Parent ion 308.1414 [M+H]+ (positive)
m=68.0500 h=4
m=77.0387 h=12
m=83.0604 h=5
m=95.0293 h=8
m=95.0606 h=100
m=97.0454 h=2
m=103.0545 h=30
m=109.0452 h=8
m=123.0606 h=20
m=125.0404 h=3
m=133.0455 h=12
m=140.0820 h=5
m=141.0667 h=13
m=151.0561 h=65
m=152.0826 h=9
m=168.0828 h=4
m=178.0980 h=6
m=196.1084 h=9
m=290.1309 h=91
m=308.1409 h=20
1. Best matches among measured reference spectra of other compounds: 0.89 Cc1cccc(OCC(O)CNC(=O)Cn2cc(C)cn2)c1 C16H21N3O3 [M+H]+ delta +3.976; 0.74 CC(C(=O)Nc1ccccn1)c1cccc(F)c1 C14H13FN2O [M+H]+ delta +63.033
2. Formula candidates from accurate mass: C8H18FN9OS (+0.7 ppm), C10H22ClN7S (-1.5 ppm), C15H18FN3O3 (+2.9 ppm), C10H19ClFN7O (+5.7 ppm), C10H16F3N7O (-8.9 ppm); 33 CHNOPSFCl formulas within 10 ppm
3. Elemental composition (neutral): C15H18FN3O3
4. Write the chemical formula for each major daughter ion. 290.1309 C15H17FN3O2+; 196.1084 C9H14N3O2+; 151.0561 C9H8FO+; 133.0455 C9H6F+; 123.0606 C8H8F+; 103.0545 C8H7+; 95.0606 C5H7N2+; 77.0387 C6H5+
5. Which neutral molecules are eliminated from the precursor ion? H2O (water) to 290.1309
6. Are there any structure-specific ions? 109.0452 = fluorobenzyl, 77.0387 = phenyl
7. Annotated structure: Cc1cnn(CC(=O)NCC(O)COc2ccc(F)cc2)c1
8. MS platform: Bruker timsTOF Pro 2
9. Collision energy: 20/40/60 eV combined
10. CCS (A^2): 169.7
